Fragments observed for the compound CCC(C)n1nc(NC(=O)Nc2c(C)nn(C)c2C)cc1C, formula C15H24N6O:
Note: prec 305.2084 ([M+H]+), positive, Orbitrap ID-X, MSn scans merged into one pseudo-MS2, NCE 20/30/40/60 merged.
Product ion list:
0-5%: 57.0447, 81.0572. 5-30%: 42.0339, 54.0338, 56.0495, 68.0494, 81.0447 [C4H5N2+], 83.0603 [C4H7N2+], 95.0603 [C5H7N2+], 109.0759 [C6H9N2+], 154.1338 [C8H16N3+], 260.1506 [C13H18N5O+], 305.2086 [C15H25N6O+]. 30-100%: 98.0713 [C4H8N3+], 126.1024 [C6H12N3+], 152.0817 [C7H10N3O+].
